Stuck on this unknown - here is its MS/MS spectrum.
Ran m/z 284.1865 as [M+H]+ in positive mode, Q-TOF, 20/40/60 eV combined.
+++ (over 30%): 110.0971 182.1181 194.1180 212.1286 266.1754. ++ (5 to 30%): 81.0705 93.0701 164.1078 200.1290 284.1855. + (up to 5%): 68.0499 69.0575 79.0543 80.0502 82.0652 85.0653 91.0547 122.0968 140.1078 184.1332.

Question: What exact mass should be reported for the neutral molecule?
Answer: 283.1784
Question: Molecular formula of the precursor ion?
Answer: C15H26NO4+
Question: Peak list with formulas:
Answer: 266.1754 C15H24NO3+; 182.1181 C10H16NO2+; 110.0971 C7H12N+
Question: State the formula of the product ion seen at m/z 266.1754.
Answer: C15H24NO3+
Question: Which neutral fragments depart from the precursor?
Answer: H2O (water) to 266.1754
Question: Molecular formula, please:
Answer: C15H25NO4
Question: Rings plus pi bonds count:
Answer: 4
Question: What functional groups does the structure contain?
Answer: amide, alcohol, pyrrolidine
Question: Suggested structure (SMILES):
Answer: O=C(CCOC1CCOCC1)N1CCC(O)(C2CC2)C1
